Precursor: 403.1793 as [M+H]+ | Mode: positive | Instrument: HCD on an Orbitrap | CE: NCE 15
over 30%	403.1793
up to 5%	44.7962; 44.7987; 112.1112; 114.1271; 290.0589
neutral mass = 402.1726
formula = C20H26N4O3S
smiles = CC1CC(C)CN(S(=O)(=O)c2ccc(NC(=O)NCc3cccnc3)cc2)C1
